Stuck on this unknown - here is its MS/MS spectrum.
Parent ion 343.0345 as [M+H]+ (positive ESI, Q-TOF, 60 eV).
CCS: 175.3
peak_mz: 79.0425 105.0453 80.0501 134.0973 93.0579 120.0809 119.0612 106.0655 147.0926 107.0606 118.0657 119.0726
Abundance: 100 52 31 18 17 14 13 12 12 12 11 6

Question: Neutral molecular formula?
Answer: C14H15ClN2O2S2
Question: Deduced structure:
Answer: CC1(C)CN(S(=O)(=O)c2sccc2Cl)C1c1ccncc1
